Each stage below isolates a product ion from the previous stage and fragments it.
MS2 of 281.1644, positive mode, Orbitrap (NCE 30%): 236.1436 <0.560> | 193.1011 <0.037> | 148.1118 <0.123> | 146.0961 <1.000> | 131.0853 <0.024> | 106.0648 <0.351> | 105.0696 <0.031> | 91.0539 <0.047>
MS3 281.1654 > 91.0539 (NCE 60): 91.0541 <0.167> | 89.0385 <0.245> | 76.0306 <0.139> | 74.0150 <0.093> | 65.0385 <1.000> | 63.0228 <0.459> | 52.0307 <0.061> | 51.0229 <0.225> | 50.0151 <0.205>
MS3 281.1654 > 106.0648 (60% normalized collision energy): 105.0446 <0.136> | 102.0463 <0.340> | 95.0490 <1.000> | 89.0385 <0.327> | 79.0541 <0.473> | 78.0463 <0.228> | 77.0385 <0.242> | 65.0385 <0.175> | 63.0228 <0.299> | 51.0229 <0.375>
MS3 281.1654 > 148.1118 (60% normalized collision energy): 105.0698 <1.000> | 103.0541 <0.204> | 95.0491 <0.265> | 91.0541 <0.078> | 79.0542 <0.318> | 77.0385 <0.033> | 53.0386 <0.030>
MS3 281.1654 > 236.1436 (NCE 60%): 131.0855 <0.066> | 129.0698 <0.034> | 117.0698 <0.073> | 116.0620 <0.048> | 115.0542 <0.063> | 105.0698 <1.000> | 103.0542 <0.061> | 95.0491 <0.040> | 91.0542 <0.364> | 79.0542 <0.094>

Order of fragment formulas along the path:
C18H21N2O+ -(C11H14N2O)-> C7H7+
C18H21N2O+ -(C11H13NO)-> C7H8N+
C18H21N2O+ -(C8H7NO)-> C10H14N+
C18H21N2O+ -(CH3NO)-> C17H18N+
{"adduct": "[M+H]+", "formula": "C18H20N2O", "smiles": "NC(C(=O)N1CCCc2ccccc2C1)c1ccccc1"}
